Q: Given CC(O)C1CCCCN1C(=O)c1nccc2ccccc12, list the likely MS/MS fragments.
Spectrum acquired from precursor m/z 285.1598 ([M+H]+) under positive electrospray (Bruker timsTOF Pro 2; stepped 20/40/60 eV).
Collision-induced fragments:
| m/z | rel. int. | ion |
|---|---|---|
| 95.0868 | 36 | C7H11+ |
| 101.0395 | 127 |  |
| 112.1133 | 550 | C7H14N+ |
| 128.0503 | 999 | C9H6N+ |
| 239.1546 | 116 | C16H19N2+ |
| 267.1501 | 890 | C17H19N2O+ |
Ion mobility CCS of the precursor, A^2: 260.7
